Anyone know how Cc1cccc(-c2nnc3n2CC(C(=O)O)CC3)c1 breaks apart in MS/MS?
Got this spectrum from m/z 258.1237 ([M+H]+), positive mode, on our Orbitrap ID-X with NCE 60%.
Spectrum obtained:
67.0539 : 15 C5H7+,
95.0601 : 24,
96.0441 : 21,
118.0649 : 100,
173.0947 : 38 C10H11N3+,
212.1183 : 52 C13H14N3+,
214.1339 : 17 C13H16N3+,
258.1236 : 18 C14H16N3O2+
